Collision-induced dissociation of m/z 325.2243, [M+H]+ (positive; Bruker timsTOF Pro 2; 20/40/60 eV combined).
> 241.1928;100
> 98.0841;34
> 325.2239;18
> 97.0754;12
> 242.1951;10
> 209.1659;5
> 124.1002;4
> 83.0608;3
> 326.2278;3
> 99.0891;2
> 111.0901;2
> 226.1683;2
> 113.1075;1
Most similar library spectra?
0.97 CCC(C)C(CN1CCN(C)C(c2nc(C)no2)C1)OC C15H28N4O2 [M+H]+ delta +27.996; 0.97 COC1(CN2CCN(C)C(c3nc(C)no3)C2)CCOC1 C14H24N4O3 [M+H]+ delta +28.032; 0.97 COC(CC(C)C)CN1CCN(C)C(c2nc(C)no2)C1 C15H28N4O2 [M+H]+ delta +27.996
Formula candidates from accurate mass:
C16H28N4O3 (+2.7 ppm), C16H28F4N2 (-5.7 ppm), C13H32N4O3S (-7.7 ppm), C21H28N2O (-9.7 ppm); 16 CHNOPSFCl formulas within 10 ppm
Assigned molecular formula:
C16H28N4O3
Fragment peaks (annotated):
241.1928 C13H25N2O2+, 209.1659 C12H21N2O+, 124.1002 C7H12N2+, 98.0841 C5H10N2+, 97.0754 C5H9N2+
Q: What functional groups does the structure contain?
methoxy; tertiary amine; piperazine
Canonical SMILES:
COC(CN1CCN(C)C(c2nc(C)no2)C1)C1CCOCC1
